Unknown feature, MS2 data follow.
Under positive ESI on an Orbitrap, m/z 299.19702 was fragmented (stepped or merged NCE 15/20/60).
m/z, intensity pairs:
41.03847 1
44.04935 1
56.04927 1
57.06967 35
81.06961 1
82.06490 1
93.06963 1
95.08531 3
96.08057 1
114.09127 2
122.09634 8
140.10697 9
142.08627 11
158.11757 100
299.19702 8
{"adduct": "[M+H]+", "formula": "C15H26N2O4", "smiles": "CC(C)(C)C(=O)NCC(=O)N1CCC(CCC(=O)O)CC1"}
